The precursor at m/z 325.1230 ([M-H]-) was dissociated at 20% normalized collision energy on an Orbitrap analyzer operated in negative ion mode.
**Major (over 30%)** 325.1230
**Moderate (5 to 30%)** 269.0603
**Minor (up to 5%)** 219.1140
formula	C15H22N2O4S
groups	lactam, aniline nitrogen, sulfonamide, benzene ring
smiles	O=S(=O)(Nc1ccc2c(c1)OCC(C)(C)C(=O)N2C)C(C)C
